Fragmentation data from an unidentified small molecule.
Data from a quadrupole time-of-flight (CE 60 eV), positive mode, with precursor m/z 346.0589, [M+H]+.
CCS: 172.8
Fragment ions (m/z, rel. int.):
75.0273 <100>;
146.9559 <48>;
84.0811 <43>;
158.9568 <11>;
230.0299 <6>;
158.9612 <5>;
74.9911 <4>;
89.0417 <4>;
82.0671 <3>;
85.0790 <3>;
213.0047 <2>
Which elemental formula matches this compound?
C13H20BrN3OS
Connectivity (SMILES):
CSC(C)CC(=O)N1CCC(n2cc(Br)cn2)CC1
